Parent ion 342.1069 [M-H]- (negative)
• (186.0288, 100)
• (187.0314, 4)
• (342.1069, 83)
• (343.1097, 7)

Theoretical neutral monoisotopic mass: 343.1144
Predicted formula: C15H16F3N3O3
Interpreted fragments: 186.0288 C7H3F3N3-
What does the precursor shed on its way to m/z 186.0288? C8H12O3
Enter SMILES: N#Cc1nc(NCC(C(=O)O)C2CCOCC2)ccc1C(F)(F)F
Instrument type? Bruker timsTOF Pro 2
CE: 20 eV
CCS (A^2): 177.9
